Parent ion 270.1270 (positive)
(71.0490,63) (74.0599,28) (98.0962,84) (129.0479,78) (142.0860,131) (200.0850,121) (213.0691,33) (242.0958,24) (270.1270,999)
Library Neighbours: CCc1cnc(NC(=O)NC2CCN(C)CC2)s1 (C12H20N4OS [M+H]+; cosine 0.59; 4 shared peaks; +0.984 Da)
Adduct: [M+H]+
Formula: C12H19N3O2S
Precursor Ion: C12H20N3O2S+
Groups: amide
Smiles: CCN(C(=O)c1nnc(C(C)C)s1)C1CCOC1
Instrument: Orbitrap ID-X
Collision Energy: NCE 20
